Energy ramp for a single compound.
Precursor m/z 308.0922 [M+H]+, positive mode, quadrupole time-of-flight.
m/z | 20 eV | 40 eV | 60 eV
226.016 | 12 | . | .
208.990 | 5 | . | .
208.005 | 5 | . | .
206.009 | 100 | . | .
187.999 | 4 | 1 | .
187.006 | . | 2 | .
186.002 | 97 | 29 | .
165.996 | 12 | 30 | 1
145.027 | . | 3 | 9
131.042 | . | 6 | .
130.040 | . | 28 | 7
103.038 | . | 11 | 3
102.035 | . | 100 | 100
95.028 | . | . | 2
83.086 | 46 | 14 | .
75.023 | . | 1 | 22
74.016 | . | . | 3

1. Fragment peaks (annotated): 226.016 C7H7F3NO2S+; 206.009 C7H6F2NO2S+; 186.002 C7H5FNO2S+; 165.996 C7H4NO2S+; 83.086 C6H11+; 75.023 C6H3+
2. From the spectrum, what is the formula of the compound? C13H16F3NO2S
3. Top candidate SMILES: O=S(=O)(NCC1CCCC1)c1ccccc1C(F)(F)F
4. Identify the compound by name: N-(cyclopentylmethyl)-2-(trifluoromethyl)benzene-1-sulfonamide
